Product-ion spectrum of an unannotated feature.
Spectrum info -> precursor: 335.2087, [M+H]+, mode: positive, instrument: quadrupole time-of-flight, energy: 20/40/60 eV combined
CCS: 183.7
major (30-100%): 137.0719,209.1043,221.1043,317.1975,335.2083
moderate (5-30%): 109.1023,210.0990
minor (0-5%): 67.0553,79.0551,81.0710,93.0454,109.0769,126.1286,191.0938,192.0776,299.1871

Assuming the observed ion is [M+H]+, M is 335.2087 - 1.0073 = 334.2014 Da.
How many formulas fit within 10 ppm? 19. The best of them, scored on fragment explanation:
C10H26N10OS +0.7 ppm, 96%
C17H26N4O3 +2.8 ppm, 99%
C11H27N8O2P +5.9 ppm, 84%
best_formula=C17H26N4O3 ppm_error=+2.8 rdbe=7
Product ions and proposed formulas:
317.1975 C17H25N4O2+, loss of water (H2O)
221.1043 C10H13N4O2+, loss of C7H14O
209.1043 C9H13N4O2+, loss of C8H14O
191.0938 C9H11N4O+, loss of C8H16O2
109.1023 C8H13+, loss of C9H14N4O3
In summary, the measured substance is O=C(NCCC1CCCCC1O)c1cc(N2CCOCC2)ncn1, of composition C17H26N4O3.
Note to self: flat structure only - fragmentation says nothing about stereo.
